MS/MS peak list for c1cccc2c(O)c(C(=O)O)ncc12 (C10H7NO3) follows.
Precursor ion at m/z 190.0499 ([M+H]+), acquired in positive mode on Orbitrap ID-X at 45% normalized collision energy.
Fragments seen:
#mass/charge;Intensity;ion
162.055;100;C9H8NO2+
116.049;77;C8H6N+
89.038;26;
146.060;10;C9H8NO+
128.049;8;C9H6N+
190.050;6;C10H8NO3+
144.045;4;C9H6NO+
134.060;4;
132.044;3;
